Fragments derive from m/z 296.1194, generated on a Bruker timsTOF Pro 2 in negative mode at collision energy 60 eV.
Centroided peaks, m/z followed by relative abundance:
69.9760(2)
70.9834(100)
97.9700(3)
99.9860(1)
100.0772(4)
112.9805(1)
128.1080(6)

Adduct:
[M-H]-
Composition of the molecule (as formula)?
C12H19N5O2S
Fragmentation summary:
128.1080 C7H14NO-, 100.0772 C5H10NO-
Putative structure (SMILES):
CC(C)(C)C(=O)N1CCN(C(=O)Nc2cnns2)CC1
